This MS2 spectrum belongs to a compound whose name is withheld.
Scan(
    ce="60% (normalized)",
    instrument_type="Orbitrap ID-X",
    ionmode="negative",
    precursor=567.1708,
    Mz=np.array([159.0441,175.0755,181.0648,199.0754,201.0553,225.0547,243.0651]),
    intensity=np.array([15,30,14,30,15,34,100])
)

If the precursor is [M-H]-, then M = 567.1708 + 1.0073 = 568.1781 Da.
How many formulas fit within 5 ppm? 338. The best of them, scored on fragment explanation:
C25H27F3N4O8 0.0 ppm, 100%
C31H28N4O5S +0.1 ppm, 100%
C23H24N10O8 +0.4 ppm, 100%
C32H34Cl2O5 -0.4 ppm, 100%
C26H32O14 -2.0 ppm, 100%
Result: C26H32O14 (-2.0 ppm, RDBE 11). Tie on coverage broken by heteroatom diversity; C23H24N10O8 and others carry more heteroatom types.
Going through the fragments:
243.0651 C14H11O4-, loss of C12H20O10
225.0547 C14H9O3-, loss of C12H22O11
201.0553 C12H9O3-, loss of C14H22O11
199.0754 C13H11O2-, loss of C13H20O12
159.0441 C10H7O2-, loss of C16H24O12
Pieces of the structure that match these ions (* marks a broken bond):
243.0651 *Oc1cc(O)cc(C=Cc2ccc(O*)cc2O)c1
Structure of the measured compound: Mulberroside A, C26H32O14, OCC1OC(Oc2cc(O)cc(C=Cc3ccc(OC4OC(CO)C(O)C(O)C4O)cc3O)c2)C(O)C(O)C1O.
npclassifier: Shikimates and Phenylpropanoids / Stilbenoids / Monomeric stilbenes
